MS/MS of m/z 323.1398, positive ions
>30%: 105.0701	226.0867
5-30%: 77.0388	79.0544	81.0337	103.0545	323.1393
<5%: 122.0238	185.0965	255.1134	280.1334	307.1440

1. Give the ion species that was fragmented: [M+H]+
2. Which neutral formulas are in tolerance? C14H21F3N2OS (-0.5 ppm), C13H23ClF4O2 (+0.8 ppm), C19H18N2O3 (+2.4 ppm), C8H20F2N4O7 (+7.8 ppm), C9H19ClF4N6 (+9.1 ppm); 47 CHNOPSFCl formulas within 10 ppm
3. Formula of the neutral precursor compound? C19H18N2O3
4. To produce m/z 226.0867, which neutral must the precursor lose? C5H7NO
5. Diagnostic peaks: 77.0388 = phenyl
6. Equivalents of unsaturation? 12
7. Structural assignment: Cc1cccc(Cn2cccc(C(=O)NCc3ccoc3)c2=O)c1
8. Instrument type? Bruker timsTOF Pro 2
9. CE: stepped 20/40/60 eV
10. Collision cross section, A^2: 181.9
